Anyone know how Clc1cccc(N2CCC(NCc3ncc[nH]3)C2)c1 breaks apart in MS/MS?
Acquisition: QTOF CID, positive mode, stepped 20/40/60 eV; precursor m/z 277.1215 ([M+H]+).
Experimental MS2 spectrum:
69.045, 366 C3H5N2+
81.045, 1000 C4H5N2+
82.065, 94 C5H8N+
111.000, 312 C6H4Cl+
117.058, 113 C8H7N+
138.011, 238 C7H5ClN+
140.026, 139 C7H7ClN+
143.073, 174 C10H9N+
178.042, 234 C10H9ClN+
180.056, 819
197.085, 904 C10H14ClN2+
209.084, 79 C11H14ClN2+
277.122, 890 C14H18ClN4+
